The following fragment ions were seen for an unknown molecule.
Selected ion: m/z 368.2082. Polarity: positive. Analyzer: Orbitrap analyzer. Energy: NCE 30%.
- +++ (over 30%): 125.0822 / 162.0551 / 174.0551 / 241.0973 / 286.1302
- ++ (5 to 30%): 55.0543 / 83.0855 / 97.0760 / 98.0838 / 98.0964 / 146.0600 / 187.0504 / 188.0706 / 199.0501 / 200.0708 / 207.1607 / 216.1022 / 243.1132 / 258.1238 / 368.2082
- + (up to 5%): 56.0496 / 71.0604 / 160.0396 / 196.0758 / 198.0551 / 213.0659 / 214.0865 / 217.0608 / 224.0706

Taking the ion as [M+H]+, the neutral mass is 368.2082 - 1.0073 = 367.2009 Da.
Tolerance 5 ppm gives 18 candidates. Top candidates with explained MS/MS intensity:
C11H27FN9O2P 0.0 ppm, 74%
C20H25N5O2 +0.3 ppm, 99%
C12H27ClFN9O -0.5 ppm, 91%
C15H26ClN9 +2.6 ppm, 70%
The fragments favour C20H25N5O2 (+0.3 ppm; RDBE 11).
MS2 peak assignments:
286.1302 C14H16N5O2+, loss of C6H10
174.0551 C10H8NO2+, loss of C10H18N4
162.0551 C9H8NO2+, loss of C11H18N4
125.0822 C5H9N4+, loss of C15H17NO2
55.0543 C4H7+, loss of C16H19N5O2
Possible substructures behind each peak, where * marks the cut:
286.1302 *n1nnnc1CCCCOc1ccc2[nH]c(=O)ccc2c1
174.0551 *COc1ccc2[nH]c(=O)ccc2c1
162.0551 *Oc1ccc2[nH]c(=O)ccc2c1
125.0822 *CCCCc1nnnn1*
Answer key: 3,4-Dehydro Cilostazol (C20H25N5O2); SMILES O=c1ccc2cc(OCCCCc3nnnn3C3CCCCC3)ccc2[nH]1
Into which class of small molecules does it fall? Quinolones and derivatives
